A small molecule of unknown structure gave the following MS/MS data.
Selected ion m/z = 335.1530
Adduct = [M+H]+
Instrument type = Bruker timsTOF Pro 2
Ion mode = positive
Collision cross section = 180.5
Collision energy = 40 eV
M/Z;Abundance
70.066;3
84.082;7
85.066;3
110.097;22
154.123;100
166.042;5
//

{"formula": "C18H23ClN2O2", "smiles": "O=C(C1CCCN1C1CCOCC1)N1CCc2ccc(Cl)cc21"}
